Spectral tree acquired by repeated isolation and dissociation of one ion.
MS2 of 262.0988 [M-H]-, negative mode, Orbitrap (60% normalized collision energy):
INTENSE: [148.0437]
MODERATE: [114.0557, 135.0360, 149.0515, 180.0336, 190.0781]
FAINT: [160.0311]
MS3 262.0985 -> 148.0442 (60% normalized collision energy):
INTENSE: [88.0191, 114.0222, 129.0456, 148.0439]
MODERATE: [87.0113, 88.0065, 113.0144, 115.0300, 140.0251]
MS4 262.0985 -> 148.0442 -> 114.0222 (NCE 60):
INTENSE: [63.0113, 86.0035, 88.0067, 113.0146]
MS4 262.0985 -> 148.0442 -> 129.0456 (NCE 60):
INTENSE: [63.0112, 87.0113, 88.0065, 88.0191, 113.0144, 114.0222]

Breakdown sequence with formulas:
C13H13FN3O2- -(C5H8NO2)-> C8H5FN2- -(CH3F)-> C7H2N2-
C13H13FN3O2- -(C5H8NO2)-> C8H5FN2- -(F)-> C8H5N2-
FORMULA: C13H14FN3O2
SMILES: O=C(O)C1CCCN1Cc1nc2c(F)cccc2[nH]1
NAME: (2R)-1-[(4-fluoro-1H-1,3-benzodiazol-2-yl)methyl]pyrrolidine-2-carboxylic acid
